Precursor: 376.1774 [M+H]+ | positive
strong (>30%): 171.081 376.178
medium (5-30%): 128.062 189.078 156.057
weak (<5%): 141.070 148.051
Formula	C21H21N5O2
Fragments	189.078 C9H9N4O+; 171.081 C12H11O+; 128.062 C10H8+
Smiles	COc1ccc2cc(CNC(=O)c3cn(C)nc3-c3cnn(C)c3)ccc2c1
Instrument	Bruker timsTOF Pro 2
Collision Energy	stepped 20/40/60 eV
Ccs	192.1
